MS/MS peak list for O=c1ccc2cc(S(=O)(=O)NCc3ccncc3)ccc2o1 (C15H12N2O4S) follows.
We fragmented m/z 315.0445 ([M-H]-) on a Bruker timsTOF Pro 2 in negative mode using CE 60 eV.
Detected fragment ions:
63.965  5
64.971  7 (HO2S-)
78.035  10 (C5H4N-)
101.039  3 (C8H5-)
104.027  3
116.029  2
117.035  32 (C8H5O-)
133.028  5
144.045  6
145.030  100 (C9H5O2-)
161.025  2
163.995  6 (C8H4O2S-)
CCS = 171.9
